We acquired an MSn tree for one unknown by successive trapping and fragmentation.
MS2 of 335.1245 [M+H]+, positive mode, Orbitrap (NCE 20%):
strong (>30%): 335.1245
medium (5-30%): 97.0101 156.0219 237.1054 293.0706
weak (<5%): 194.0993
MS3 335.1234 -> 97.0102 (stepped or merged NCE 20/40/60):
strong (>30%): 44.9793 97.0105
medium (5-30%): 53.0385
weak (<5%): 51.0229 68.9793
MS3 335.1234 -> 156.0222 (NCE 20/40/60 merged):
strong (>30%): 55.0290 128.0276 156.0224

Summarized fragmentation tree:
C17H23N2OS2+ -(C12H18N2OS)-> C5H5S+
State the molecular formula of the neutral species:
C17H22N2OS2
Suggested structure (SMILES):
Cc1csc(C(=O)NCC2CCN(Cc3ccsc3)CC2)c1
